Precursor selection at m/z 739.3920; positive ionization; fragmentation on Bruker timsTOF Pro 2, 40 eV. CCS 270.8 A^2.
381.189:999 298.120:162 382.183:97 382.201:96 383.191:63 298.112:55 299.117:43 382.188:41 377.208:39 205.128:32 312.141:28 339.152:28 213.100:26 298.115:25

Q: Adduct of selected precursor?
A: [2M+Na]+
Q: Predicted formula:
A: C19H26N4O3
Q: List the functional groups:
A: amide, tertiary amine, benzene ring
Q: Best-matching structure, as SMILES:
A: Cc1cccc(NC(=O)CN(C)CC(=O)Nc2cc(C(C)C)no2)c1C
